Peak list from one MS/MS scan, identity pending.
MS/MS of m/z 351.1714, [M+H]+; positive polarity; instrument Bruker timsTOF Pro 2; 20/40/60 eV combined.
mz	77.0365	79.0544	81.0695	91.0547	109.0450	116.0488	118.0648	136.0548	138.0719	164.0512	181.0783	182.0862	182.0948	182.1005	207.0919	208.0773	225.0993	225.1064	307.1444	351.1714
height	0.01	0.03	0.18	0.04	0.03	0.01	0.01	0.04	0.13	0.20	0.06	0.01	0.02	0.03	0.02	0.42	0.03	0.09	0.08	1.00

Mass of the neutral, [M+H]+ basis: 351.1714 - 1.0073 = 350.1641 Da
Formula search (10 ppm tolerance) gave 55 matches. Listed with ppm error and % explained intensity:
C18H23FN2O4 -0.2 ppm, 90%
C21H22N2O3 +3.1 ppm, 70%
C12H27N6O2PS -3.6 ppm, 80%
C13H26N4O5S +4.9 ppm, 79%
The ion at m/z 109.0450 discriminates the candidates: C18H23FN2O4 gives C7H6F+, while C12H27N6O2PS offers no subformula.
Fragment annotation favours C18H23FN2O4, with a -0.2 ppm error and RDBE of 8.
What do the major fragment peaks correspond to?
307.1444 C16H20FN2O3+, loss of C2H4O
208.0773 C11H11FNO2+, loss of C7H13NO2
164.0512 C9H7FNO+, loss of C9H17NO3
138.0719 C8H9FN+, loss of C10H15NO4
81.0695 C6H9+, loss of C12H15FN2O4
Rough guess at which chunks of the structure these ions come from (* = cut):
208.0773 *C(=O)c1ccc(N2CCOCC2)c(F)c1
81.0695 *C1CCC(*)CC1
Taken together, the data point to O=C(NC1CCC(C(=O)O)CC1)c1ccc(N2CCOCC2)c(F)c1 (C18H23FN2O4).
